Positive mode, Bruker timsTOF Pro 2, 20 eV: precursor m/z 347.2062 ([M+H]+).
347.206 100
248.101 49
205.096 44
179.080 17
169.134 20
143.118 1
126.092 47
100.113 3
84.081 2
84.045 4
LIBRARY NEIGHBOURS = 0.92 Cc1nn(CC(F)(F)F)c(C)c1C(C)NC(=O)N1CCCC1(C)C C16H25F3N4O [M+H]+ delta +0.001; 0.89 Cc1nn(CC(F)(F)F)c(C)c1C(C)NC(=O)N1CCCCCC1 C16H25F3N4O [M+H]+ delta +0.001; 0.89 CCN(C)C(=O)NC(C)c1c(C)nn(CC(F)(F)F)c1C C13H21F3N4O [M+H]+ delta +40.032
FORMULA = C16H25F3N4O
SMILES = Cc1nn(CC(F)(F)F)c(C)c1C(C)NC(=O)N(C(C)C)C1CC1
